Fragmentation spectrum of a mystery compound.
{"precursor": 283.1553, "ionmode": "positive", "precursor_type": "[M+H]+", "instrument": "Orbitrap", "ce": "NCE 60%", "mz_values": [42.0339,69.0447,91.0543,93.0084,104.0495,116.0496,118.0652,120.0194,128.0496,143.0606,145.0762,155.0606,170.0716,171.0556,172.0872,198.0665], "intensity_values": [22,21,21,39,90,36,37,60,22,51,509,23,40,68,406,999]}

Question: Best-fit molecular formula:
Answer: C16H18N4O
Question: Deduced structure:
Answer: C1(C)(NC(=O)Nc2cnc(-c3ccccc3)nc2)CCC1
